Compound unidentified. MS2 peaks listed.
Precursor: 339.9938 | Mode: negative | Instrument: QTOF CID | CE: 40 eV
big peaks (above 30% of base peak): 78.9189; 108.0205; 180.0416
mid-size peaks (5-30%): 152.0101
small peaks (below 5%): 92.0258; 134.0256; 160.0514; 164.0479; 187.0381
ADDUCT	[M-H]-
FORMULA	C12H12BrN3O4
GROUPS	ester, amide, furan, pyrazole, aryl bromide
SMILES	CCOC(=O)c1cc(NC(=O)c2oc(Br)cc2C)[nH]n1
